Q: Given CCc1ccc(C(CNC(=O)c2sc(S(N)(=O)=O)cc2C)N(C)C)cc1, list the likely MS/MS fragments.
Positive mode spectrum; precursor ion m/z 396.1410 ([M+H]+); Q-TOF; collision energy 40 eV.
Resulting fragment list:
Abundant, above 30% of base peak | 203.979 [C6H6NO3S2+]
Less abundant, 5-30% | 205.975, 186.953 [C6H3O3S2+]
Low abundance, below 5% | 122.990 [C6H3OS+]
